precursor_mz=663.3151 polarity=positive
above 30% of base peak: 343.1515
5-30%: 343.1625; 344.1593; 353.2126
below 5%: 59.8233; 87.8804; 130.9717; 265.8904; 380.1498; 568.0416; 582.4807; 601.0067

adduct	[2M+Na]+
formula	C19H20N4O
instrument	Bruker timsTOF Pro 2
collision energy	20 eV
ccs	257.4
